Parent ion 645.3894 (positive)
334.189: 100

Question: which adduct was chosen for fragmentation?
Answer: [2M+Na]+
Question: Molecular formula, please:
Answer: C19H25N3O
Question: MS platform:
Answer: Bruker timsTOF Pro 2
Question: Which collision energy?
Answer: 20/40/60 eV combined
Question: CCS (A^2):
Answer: 274.2
